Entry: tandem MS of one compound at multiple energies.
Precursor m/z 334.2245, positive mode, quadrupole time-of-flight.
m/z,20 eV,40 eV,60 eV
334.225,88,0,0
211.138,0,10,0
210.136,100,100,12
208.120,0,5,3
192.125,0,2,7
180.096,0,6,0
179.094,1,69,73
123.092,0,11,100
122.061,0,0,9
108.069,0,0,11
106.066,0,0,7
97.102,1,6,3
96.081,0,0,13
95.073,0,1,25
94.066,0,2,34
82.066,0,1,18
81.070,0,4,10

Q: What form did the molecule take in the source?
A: [M+H]+
Q: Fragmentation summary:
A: 210.136 C9H16N5O+; 179.094 C8H11N4O+; 108.069 C6H8N2+; 96.081 C6H10N+; 95.073 C6H9N+; 94.066 C6H8N+; 82.066 C5H8N+
Q: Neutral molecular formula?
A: C17H27N5O2
Q: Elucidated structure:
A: C1CC(C)C(CC(=O)N2CCC(c3n[nH]c(C(=O)NC)n3)CC2)C1
